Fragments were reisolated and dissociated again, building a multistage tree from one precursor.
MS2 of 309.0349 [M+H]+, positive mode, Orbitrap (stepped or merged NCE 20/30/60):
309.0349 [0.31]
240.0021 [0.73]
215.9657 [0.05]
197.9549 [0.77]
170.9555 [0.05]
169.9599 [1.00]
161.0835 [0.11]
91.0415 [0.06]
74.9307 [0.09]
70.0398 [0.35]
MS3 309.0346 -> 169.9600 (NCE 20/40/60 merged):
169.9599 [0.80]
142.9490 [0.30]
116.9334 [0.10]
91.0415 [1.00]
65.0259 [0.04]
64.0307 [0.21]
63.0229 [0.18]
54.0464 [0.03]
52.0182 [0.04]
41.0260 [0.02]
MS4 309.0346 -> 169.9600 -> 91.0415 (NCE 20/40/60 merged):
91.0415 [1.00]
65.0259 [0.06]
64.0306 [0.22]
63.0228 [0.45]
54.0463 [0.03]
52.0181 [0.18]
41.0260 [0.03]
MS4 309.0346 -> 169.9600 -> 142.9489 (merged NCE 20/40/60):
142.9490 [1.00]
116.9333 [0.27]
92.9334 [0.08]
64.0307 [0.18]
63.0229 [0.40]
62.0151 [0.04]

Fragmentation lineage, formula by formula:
C12H14BrN4O+ -(C6H9N3O)-> C6H5BrN+ -(Br)-> C6H5N+
C12H14BrN4O+ -(C6H9N3O)-> C6H5BrN+ -(CHN)-> C5H4Br+
Formula	C12H13BrN4O
Smiles	CC(CC(=O)Nc1ccc(Br)cc1)n1cncn1
